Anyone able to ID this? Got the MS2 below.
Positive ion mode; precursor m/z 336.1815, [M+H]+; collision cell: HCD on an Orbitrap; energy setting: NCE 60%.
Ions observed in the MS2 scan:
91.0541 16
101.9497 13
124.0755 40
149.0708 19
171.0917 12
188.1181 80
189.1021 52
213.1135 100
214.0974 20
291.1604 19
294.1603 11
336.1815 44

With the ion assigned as [M+H]+, the free molecule has mass 336.1815 - 1.0073 = 335.1742.
Accurate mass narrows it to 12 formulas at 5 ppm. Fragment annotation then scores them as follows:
C11H25N7O3S +0.8 ppm, 54%
C19H21N5O -1.2 ppm, 97%
C11H23ClFN9 -2.0 ppm, 52%
C16H22FN5O2 -4.6 ppm, 92%
Preferred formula C19H21N5O -- -1.2 ppm, RDBE 12, strongest fragment support.
Interpretation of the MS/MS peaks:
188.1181 C11H14N3+, loss of C8H8N2O
171.0917 C11H11N2+, loss of C8H11N3O
149.0708 C8H9N2O+, loss of C11H13N3
91.0541 C7H7+, loss of C12H15N5O; benzyl/tropylium
Fragment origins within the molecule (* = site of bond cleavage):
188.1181 *Nc1nc(C)c2cc(CC)ccc2n1
171.0917 *c1nc(C)c2cc(CC)ccc2n1
149.0708 *c1nc(=O)c2c([nH]1)CCCC2
Everything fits CCc1ccc2nc(Nc3nc(=O)c4c([nH]3)CCCC4)nc(C)c2c1, a C19H21N5O molecule.
